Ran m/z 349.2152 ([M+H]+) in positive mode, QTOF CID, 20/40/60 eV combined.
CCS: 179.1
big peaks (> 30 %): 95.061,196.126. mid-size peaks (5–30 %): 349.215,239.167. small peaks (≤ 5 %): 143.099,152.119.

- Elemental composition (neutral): C17H25FN6O
- Which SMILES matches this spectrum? CN(Cc1noc(C2CC2)n1)CC1CC(F)CN1Cc1ccnn1C
